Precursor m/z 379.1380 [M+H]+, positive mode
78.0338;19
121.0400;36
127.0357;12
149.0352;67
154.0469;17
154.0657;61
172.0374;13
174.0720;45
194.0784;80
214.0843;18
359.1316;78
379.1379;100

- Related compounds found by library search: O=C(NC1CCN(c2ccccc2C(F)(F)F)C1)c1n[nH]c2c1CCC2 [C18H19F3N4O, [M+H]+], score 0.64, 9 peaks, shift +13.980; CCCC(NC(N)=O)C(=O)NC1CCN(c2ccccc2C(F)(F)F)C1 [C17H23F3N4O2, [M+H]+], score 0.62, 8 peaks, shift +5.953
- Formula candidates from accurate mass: C13H23N4O7P (+0.8 ppm), C11H17F3N10S (-0.9 ppm), C18H17F3N4O2 (+1.0 ppm), C16H28ClN2O2PS (+2.5 ppm), C14H25F3O6S (-4.4 ppm); 124 CHNOPSFCl formulas within 10 ppm
- Assigned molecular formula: C18H17F3N4O2
- Fragment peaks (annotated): 359.1316 C18H17F2N4O2+, 149.0352 C7H5N2O2+, 121.0400 C6H5N2O+
- Which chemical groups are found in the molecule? amide, aniline nitrogen, benzene ring, pyridine, pyrrolidine, trifluoromethyl
- Annotation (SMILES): NC(=O)c1ccc(C(=O)NC2CCN(c3ccccc3C(F)(F)F)C2)cn1
- Instrument: Bruker timsTOF Pro 2
- Energy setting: stepped 20/40/60 eV
- CCS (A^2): 185.8
